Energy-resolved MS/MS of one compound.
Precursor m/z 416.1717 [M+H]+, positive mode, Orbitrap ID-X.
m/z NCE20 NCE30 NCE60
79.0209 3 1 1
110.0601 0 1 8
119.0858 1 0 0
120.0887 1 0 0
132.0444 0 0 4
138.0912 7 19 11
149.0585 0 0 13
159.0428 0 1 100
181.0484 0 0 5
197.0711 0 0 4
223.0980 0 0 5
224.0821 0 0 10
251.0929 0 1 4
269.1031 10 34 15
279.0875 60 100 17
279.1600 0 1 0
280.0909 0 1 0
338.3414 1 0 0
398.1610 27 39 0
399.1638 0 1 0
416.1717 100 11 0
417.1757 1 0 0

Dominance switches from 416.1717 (C23H22N5O3+) to 159.0428 (C8H5N3O+) across the collision energy range.
formula: C23H21N5O3
smiles: CCOc1ccc(NC(=O)Cc2nnc3ccc(C(=O)Nc4ccccc4)cn23)cc1
name: 3-{[(4-ETHOXYPHENYL)CARBAMOYL]METHYL}-N-PHENYL-[1,2,4]TRIAZOLO[4,3-A]PYRIDINE-6-CARBOXAMIDE
